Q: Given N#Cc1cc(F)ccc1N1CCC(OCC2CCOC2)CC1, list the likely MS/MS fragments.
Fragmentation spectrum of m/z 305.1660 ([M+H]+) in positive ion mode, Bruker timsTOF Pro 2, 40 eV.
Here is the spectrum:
122.040:5 147.036:7 149.052:100 175.067:6 185.064:4 186.072:11 203.098:17
CCS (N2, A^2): 167.1
